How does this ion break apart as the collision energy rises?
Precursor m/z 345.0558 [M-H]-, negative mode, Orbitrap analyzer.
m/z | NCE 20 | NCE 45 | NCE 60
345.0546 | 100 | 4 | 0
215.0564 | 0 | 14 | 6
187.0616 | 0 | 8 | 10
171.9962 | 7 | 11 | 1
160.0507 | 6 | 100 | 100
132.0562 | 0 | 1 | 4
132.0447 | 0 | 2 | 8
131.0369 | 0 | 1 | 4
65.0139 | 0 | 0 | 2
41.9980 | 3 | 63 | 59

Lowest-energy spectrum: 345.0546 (C16H11ClFN4O2-) on top. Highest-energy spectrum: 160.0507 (C8H6N3O-) on top.
FRAGMENTS	215.0564 C10H7N4O2-, 160.0507 C8H6N3O-, 41.9980 CNO-
FORMULA	C16H12ClFN4O2
SMILES	O=C(c1cc(F)ccc1Cl)N1CCc2nc3cc[nH]n3c(=O)c2C1
